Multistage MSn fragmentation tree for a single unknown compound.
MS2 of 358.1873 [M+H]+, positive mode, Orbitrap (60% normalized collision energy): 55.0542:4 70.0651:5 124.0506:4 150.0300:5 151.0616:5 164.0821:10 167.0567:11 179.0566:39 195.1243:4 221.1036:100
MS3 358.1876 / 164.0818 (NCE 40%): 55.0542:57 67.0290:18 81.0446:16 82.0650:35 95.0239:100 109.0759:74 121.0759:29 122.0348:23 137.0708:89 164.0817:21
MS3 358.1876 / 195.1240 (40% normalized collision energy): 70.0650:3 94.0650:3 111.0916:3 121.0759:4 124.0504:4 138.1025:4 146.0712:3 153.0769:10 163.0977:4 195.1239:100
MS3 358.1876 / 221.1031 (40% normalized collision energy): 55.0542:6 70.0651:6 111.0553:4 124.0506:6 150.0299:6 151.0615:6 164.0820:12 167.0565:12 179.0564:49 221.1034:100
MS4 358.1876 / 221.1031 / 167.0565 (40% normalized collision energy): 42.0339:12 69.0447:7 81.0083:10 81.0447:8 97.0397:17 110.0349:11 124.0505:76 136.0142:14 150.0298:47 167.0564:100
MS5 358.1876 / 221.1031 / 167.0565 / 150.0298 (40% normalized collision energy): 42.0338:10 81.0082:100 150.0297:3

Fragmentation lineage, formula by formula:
C18H24N5O3+, minus C10H14N2O2 gives C8H10N3O+
C18H24N5O3+, minus C9H9NO2 gives C9H15N4O+
C18H24N5O3+, minus C8H11NO gives C10H13N4O2+, minus C4H6 gives C6H7N4O2+, minus H3N gives C6H4N3O2+
formula	C18H23N5O3
smiles	COc1ccc(NC(=O)Nc2cnc(OC)nc2N2CCCC2)c(C)c1
